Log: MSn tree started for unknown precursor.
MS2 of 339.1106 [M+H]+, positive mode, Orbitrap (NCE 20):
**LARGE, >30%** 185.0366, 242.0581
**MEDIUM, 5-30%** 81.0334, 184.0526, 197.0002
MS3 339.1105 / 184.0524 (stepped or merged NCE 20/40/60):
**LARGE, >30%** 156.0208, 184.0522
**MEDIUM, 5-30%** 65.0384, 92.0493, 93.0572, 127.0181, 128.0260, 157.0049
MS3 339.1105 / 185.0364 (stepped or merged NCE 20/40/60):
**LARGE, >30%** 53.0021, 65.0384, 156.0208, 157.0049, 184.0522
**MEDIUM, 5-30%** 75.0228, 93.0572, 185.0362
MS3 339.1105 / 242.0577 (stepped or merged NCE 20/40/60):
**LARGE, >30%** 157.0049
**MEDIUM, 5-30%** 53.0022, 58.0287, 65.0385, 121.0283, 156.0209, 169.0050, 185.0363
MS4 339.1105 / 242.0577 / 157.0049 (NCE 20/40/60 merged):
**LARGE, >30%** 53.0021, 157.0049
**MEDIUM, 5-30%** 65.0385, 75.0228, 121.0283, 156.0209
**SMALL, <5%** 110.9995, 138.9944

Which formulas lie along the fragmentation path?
C16H20ClN2O4+, minus C7H9NO3 gives C9H11ClNO+
C16H20ClN2O4+, minus C7H10N2O2 gives C9H10ClO2+
C16H20ClN2O4+, minus C5H7NO gives C11H13ClNO3+
{"formula": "C16H19ClN2O4", "smiles": "CCOc1cc(CNCc2ccco2)cc(Cl)c1OCC(N)=O"}
